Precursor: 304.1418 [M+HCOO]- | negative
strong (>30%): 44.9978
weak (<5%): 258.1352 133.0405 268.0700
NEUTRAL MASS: 259.1433
FORMULA: C13H17N5O
RDBE: 8
GROUPS: urea, pyridine, pyrazole
SMILES: Cc1nn(C)c(C)c1NC(=O)NCc1cccnc1
INSTRUMENT: Orbitrap ID-X, MSn scans merged into one pseudo-MS2
COLLISION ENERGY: merged NCE 15/20/40/60
